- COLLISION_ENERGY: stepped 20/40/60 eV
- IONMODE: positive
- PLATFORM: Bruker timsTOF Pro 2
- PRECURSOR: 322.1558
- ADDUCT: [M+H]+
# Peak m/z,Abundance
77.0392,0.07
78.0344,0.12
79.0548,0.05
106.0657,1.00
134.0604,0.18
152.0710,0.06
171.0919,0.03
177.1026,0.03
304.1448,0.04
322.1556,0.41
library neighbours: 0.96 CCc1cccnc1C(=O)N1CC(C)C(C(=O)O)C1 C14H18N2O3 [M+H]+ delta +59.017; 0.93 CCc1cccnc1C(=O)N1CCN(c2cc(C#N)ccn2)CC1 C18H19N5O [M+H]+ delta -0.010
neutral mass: 321.1477
formula: C19H19N3O2
fragments: 304.1448 C19H18N3O+; 177.1026 C10H13N2O+; 171.0919 C11H11N2+; 134.0604 C8H8NO+; 106.0657 C7H8N+; 79.0548 C6H7+; 78.0344 C5H4N+; 77.0392 C6H5+
neutral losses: H2O (water) to 304.1448
smiles: CCc1cccnc1C(=O)N1CCOC(c2cccc(C#N)c2)C1
